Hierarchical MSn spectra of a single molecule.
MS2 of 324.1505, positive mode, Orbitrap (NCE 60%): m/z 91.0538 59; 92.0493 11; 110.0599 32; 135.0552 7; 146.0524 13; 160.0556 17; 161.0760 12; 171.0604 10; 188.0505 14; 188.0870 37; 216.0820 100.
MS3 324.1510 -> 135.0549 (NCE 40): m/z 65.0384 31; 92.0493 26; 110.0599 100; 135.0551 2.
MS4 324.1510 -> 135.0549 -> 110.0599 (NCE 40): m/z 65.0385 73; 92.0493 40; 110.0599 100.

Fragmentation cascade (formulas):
C19H19FN3O+ -(C12H12FN)-> C7H7N2O+
adduct	[M+H]+
formula	C19H18FN3O
name	1-ETHYL-4-(4-FLUOROPHENYL)-N-[(PYRIDIN-2-YL)METHYL]-1H-PYRROLE-2-CARBOXAMIDE
smiles	n1ccccc1CNC(=O)c1cc(-c2ccc(F)cc2)cn1CC
